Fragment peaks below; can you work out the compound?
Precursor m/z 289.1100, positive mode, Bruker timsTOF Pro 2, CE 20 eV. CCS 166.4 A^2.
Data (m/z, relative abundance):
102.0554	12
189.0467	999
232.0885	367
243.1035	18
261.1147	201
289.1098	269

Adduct [M+H]+ -> M = 289.1100 - 1.0073 = 288.1027 Da
Of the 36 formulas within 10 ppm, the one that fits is C14H13FN4O2 (+1.6 ppm, RDBE 10).
Observed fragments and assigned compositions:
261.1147 C13H14FN4O+, loss of carbon monoxide (CO)
232.0885 C12H11FN3O+, loss of C2H3NO
189.0467 C10H6FN2O+, loss of C4H8N2O
Bond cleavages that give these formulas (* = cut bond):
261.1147 *CN(CCN*)C(=O)c1ccn(-c2ccc(F)cc2)n1
189.0467 *C(=O)c1ccn(-c2ccc(F)cc2)n1
The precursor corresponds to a C14H13FN4O2 species with structure O=C1CN(C(=O)c2ccn(-c3ccc(F)cc3)n2)CCN1.
